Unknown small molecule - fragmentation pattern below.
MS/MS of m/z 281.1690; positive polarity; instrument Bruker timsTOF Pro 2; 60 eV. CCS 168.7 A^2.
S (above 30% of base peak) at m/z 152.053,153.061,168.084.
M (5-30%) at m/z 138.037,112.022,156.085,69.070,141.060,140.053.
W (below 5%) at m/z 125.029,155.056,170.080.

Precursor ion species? [M+H]+
Which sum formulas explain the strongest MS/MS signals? 168.084 C9H14NS+, 153.061 C8H11NS+, 152.053 C8H10NS+
Based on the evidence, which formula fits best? C15H24N2OS
double_bond_equivalents: 5
Structure, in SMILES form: C1CCCC1C(=O)NCCc1nc(C(C)(C)C)cs1
